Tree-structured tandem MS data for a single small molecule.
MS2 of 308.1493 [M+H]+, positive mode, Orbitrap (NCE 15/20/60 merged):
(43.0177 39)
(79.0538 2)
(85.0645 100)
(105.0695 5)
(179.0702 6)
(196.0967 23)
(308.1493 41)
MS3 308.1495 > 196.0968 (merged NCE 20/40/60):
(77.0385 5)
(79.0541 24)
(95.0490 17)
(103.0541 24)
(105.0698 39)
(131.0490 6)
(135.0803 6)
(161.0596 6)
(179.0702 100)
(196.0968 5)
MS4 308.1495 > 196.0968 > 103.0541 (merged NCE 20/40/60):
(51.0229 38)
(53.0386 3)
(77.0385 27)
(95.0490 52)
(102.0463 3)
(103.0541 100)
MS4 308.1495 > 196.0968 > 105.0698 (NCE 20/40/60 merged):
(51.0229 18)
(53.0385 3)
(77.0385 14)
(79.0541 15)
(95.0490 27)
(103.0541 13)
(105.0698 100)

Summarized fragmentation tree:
C16H22NO5+ -(C6H8O2)-> C10H14NO3+ -(C2H7NO3)-> C8H7+
C16H22NO5+ -(C6H8O2)-> C10H14NO3+ -(C2H5NO3)-> C8H9+
Identify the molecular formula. C16H21NO5. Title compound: 3-methoxy-4-{2-[(2-methyloxolan-2-yl)formamido]ethyl}benzoic acid. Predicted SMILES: COc1cc(C(=O)O)ccc1CCNC(=O)C1(C)CCCO1.
